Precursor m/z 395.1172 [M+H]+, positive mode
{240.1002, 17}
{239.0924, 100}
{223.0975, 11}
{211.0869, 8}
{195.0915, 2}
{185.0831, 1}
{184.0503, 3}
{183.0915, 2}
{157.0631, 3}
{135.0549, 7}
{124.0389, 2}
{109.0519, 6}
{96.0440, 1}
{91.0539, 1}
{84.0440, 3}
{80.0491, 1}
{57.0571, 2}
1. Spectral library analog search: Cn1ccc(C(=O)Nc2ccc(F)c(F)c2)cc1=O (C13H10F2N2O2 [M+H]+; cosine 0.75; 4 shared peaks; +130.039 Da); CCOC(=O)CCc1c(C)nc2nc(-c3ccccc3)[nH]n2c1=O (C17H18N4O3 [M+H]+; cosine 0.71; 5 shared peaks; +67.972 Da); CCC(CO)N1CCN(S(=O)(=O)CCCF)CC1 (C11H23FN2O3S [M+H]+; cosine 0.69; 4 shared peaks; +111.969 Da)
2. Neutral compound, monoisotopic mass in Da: 394.1100
3. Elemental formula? C20H18N4O3S
4. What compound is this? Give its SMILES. Cc1ccc(S(=O)(=O)c2c(Nc3ccccc3)[nH]n3c(=O)cc(C)nc23)cc1
5. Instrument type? Orbitrap ID-X
6. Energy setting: NCE 60%
